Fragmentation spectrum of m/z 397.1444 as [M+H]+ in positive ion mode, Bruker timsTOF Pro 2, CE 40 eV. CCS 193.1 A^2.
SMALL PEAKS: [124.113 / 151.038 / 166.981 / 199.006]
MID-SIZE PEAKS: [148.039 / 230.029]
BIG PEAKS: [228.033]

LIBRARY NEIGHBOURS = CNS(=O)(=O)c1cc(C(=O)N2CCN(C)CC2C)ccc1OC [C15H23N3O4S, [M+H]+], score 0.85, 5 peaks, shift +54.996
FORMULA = C18H24N2O6S
FRAGMENTS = 228.033 C9H10NO4S+, 148.039 C8H6NO2+, 124.113 C8H14N+
SMILES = CNS(=O)(=O)c1cc(C(=O)N2C(C(=O)O)CC3CCCCC32)ccc1OC
